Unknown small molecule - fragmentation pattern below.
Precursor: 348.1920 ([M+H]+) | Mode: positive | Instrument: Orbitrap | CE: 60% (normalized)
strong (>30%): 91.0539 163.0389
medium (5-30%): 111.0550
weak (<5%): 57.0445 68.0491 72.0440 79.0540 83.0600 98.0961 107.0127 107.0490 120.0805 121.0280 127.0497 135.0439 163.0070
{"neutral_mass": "347.1845", "formula": "C18H25N3O4", "groups": "amide; urea; benzene ring; piperidine", "smiles": "CN(C)C(=O)N1CCC(CNC(=O)c2cccc3c2OCCO3)CC1"}
